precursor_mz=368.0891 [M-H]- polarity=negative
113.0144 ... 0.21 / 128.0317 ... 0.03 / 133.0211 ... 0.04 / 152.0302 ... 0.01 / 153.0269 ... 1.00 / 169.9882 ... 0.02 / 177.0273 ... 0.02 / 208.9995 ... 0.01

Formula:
C16H17F2N3O3S
Looking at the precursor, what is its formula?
C16H16F2N3O3S-
Major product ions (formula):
128.0317 C6H4F2N-
The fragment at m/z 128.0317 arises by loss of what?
C10H12N2O3S
Structure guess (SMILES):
COCC1CN(C(=O)c2csc(Nc3cc(F)cc(F)c3)n2)CCO1
Known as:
N-(3,5-difluorophenyl)-4-[2-(methoxymethyl)morpholine-4-carbonyl]-1,3-thiazol-2-amine
Which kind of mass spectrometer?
Bruker timsTOF Pro 2
CE:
60 eV
CCS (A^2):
181.1
